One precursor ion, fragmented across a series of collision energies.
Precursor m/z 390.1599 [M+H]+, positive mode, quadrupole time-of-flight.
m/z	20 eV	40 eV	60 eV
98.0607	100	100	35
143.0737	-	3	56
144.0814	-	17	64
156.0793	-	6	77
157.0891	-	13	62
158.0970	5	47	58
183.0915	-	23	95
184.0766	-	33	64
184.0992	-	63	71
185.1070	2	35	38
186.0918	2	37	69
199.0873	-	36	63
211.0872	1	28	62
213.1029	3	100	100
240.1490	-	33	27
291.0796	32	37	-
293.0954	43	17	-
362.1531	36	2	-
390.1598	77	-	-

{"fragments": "211.0872 C13H11N2O+, 183.0915 C12H11N2+, 98.0607 C5H8NO+", "formula": "C18H23N5O3S", "smiles": "Cc1c(C(=O)N2CCCC2)nnn1-c1cccc2c1CCN(S(C)(=O)=O)C2", "name": "2-methanesulfonyl-5-[5-methyl-4-(pyrrolidine-1-carbonyl)-1H-1,2,3-triazol-1-yl]-1,2,3,4-tetrahydroisoquinoline"}
